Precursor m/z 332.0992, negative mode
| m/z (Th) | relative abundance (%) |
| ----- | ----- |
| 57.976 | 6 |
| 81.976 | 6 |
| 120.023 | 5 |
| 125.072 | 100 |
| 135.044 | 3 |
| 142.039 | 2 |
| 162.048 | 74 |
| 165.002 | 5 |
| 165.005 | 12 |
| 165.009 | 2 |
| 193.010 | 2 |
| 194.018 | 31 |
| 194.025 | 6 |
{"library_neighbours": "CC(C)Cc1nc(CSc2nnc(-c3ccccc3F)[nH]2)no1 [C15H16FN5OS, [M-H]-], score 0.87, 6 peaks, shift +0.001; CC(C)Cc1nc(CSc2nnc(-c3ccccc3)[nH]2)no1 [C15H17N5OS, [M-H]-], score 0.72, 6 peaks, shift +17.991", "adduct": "[M-H]-", "neutral_mass": "333.1060", "candidate_formulas": "C13H19NO9 (+1.5 ppm), C15H16FN5OS (+1.6 ppm), C11H24FNO5S2 (-4.6 ppm), C10H16F5N5S (+5.5 ppm), C8H21FN5O4PS (+8.7 ppm); 65 CHNOPSFCl formulas within 10 ppm", "formula": "C15H16FN5OS", "fragments": "194.018 C8H5FN3S-; 162.048 C8H5FN3-; 125.072 C6H9N2O-", "groups": "thioether; benzene ring; aryl fluoride", "smiles": "CC(C)(C)c1nc(CSc2nnc(-c3ccccc3F)[nH]2)no1", "instrument": "Bruker timsTOF Pro 2", "collision_energy": "60 eV", "ccs": "182.2"}
